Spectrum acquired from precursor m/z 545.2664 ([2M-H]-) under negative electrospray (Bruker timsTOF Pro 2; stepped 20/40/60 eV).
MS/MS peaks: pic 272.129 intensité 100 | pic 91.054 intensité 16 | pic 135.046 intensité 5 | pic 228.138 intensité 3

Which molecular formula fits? C16H19NO3. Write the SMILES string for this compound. O=C(Cc1cccc(C(=O)O)c1)NCC1(C2CC2)CC1.
